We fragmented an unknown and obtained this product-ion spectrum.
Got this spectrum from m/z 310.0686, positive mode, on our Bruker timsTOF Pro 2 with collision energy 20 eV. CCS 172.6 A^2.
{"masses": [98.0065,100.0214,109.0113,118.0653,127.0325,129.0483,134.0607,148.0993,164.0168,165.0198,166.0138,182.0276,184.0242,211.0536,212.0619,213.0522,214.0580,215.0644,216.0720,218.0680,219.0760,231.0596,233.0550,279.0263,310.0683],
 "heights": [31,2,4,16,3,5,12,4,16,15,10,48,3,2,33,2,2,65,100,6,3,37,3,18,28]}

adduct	[M+H]+
neutral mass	309.0606
precursor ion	C13H16N3O2S2+
neutral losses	CH5N (methylamine) to 279.0263
formula	C13H15N3O2S2
groups	aniline nitrogen, sulfonamide, benzene ring, thiazole
name	N-methyl-1-[(1,3-thiazol-4-yl)methyl]-2,3-dihydro-1H-indole-5-sulfonamide
smiles	CNS(=O)(=O)c1ccc2c(c1)CCN2Cc1cscn1
